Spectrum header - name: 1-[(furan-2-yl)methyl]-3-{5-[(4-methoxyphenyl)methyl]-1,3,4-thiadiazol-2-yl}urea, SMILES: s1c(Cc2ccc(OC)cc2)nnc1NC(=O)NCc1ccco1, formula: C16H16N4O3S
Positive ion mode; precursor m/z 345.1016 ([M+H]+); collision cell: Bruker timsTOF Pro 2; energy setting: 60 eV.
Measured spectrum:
Ion m/z|Relative
75.0022|3
77.0398|6
78.0476|5
81.0347|12
91.0549|8
114.0130|16
121.0657|100
